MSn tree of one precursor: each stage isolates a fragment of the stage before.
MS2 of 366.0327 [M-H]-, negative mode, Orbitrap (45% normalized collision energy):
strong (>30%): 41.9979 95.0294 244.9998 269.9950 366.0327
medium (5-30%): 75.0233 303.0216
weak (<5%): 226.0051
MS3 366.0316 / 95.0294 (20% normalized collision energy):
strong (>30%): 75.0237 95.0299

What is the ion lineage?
C20H10ClFNO3-, minus C14H6ClNO3 gives C6H4F-
1. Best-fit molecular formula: C20H11ClFNO3
2. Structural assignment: O=C(Nc1ccc2c(=O)c3cccc(Cl)c3oc2c1)c1cccc(F)c1
3. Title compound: N-(5-chloro-9-oxo-9H-xanthen-3-yl)-3-fluorobenzamide
